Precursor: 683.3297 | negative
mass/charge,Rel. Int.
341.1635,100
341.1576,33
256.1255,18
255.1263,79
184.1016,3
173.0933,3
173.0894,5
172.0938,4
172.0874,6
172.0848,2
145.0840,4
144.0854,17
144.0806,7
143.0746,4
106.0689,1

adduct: [2M-H]-
neutral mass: 342.1692
formula: C18H22N4O3
fragments: 341.1635 C18H21N4O3-; 255.1263 C14H15N4O-; 172.0874 C10H10N3-
groups: carboxylic acid, amide, benzene ring
smiles: Cc1ccc(-n2nnc(C(=O)N(CC(C)C(=O)O)C3CC3)c2C)cc1
instrument: Bruker timsTOF Pro 2
collision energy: stepped 20/40/60 eV
ccs: 257.9
